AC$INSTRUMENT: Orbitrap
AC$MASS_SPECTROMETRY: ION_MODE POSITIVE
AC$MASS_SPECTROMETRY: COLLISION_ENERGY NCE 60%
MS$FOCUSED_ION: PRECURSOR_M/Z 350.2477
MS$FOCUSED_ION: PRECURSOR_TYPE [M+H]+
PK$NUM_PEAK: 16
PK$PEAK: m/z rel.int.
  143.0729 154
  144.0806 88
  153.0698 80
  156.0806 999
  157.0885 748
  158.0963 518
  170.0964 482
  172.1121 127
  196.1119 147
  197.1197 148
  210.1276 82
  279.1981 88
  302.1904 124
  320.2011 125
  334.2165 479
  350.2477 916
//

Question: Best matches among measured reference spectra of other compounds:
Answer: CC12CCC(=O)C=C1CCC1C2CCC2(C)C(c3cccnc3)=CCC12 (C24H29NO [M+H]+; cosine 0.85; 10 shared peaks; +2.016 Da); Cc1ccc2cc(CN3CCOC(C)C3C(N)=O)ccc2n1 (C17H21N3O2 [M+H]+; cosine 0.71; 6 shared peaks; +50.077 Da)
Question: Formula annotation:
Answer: C24H31NO
Question: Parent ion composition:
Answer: C24H32NO+
Question: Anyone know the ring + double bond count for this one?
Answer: 10
Question: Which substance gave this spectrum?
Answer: Abiraterone
Question: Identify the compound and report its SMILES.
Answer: CC12CCC(O)CC1=CCC1C2CCC2(C)C(c3cccnc3)=CCC12
